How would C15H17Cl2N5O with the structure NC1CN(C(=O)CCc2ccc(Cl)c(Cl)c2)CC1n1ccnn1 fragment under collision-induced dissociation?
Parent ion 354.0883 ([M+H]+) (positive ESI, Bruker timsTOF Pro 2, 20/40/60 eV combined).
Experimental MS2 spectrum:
strong, 30-100% | 354.0885 [C15H18Cl2N5O+] / 85.0763 [C4H9N2+]
medium, 5-30% | 285.0556 [C13H15Cl2N2O+] / 172.9925 [C8H7Cl2+] / 158.9770 [C7H5Cl2+] / 137.0162 [C8H6Cl+] / 126.1032 / 102.0468 [C8H6+] / 68.0499 [C4H6N+]
Collision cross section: 171.3
